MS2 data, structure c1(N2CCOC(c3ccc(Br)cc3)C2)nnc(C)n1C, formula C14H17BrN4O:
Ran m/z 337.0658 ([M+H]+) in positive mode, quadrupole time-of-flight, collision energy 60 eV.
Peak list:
mass/charge	intensity	ion
115.055	36	C9H7+
116.063	100	C9H8+
123.067	13	C5H7N4+
139.098	26	C6H11N4+
142.053	13
168.965	34	C7H6Br+
264.014	16
276.013	14	C12H11BrN3+
